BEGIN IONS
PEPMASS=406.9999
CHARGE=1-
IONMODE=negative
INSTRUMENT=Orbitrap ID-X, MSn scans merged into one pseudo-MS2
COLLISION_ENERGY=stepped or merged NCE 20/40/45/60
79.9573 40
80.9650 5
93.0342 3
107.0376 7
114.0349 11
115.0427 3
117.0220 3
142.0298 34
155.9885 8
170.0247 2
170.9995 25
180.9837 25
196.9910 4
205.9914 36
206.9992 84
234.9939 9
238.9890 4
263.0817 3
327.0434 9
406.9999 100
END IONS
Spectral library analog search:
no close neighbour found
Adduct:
[M-H]-
Formula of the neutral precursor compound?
C16H12N2O7S2
Write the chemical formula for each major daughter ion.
327.0434 C16H11N2O4S-; 155.9885 C6H4O3S-; 79.9573 O3S-
Identify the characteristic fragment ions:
79.9573 = SO3 radical anion
Groups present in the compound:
phenol, sulfonic acid, benzene ring
Tentative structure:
O=S(=O)(O)c1ccc(N=Nc2c(O)ccc3cc(S(=O)(=O)O)ccc23)cc1
Known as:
Food Yellow 3 free acid
